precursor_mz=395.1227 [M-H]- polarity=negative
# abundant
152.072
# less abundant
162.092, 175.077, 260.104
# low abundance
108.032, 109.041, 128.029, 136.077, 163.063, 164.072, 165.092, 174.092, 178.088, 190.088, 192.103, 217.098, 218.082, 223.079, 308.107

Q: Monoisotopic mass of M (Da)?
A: 396.1290
Q: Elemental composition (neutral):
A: C17H24N4O3S2
Q: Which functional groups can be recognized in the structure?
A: amide, imide, thioether
Q: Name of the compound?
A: 2-(1,3-dioxo-octahydro-1H-isoindol-2-yl)-N-(5-ethyl-1,3,4-thiadiazol-2-yl)-4-(methylsulfanyl)butanamide
Q: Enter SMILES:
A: CCc1nnc(NC(=O)C(CCSC)N2C(=O)C3CCCCC3C2=O)s1
Q: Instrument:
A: Bruker timsTOF Pro 2
Q: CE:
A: 60 eV
Q: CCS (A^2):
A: 196.5
